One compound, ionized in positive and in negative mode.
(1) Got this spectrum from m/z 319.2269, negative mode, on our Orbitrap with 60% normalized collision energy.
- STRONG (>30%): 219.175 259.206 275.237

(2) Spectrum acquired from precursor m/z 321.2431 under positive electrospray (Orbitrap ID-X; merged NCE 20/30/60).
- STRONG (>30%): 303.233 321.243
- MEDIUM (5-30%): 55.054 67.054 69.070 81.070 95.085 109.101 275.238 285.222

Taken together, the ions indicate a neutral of 320.2342 from 319.2269 as [M-H]-, 320.2358 from 321.2431 as [M+H]+.
FORMULA: C20H32O3
FRAGMENTS: from the [M-H]- precursor, 275.237 C19H31O-, 259.206 C18H27O-, 219.175 C15H23O-
SMILES: CC1=C(CCC(C)CC(=O)O)C2(C)CCCC(C)(C)C2CC1=O
